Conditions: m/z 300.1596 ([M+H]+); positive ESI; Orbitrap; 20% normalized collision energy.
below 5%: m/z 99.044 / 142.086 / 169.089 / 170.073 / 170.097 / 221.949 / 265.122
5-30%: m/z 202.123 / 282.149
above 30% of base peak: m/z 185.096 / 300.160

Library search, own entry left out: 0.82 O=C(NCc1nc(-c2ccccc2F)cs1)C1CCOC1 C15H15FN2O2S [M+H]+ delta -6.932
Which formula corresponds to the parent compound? C18H21NO3
Can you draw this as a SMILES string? COc1ccc2ccccc2c1CCNC(=O)C1CC(O)C1
